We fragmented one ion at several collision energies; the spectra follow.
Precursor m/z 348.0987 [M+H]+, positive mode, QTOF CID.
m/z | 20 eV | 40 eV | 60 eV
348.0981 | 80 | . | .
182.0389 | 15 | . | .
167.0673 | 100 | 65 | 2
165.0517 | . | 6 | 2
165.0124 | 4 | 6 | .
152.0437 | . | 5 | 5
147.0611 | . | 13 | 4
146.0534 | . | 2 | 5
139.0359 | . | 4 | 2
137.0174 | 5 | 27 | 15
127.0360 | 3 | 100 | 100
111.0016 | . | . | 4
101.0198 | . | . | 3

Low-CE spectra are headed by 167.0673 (C10H9F2+); high-CE spectra are headed by 127.0360 (C7H5F2+).
FRAGMENTS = 182.0389 C7H8N3OS+, 167.0673 C10H9F2+, 127.0360 C7H5F2+
FORMULA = C17H15F2N3OS
SMILES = O=C(Cc1cn2ccsc2n1)NC(c1cc(F)ccc1F)C1CC1
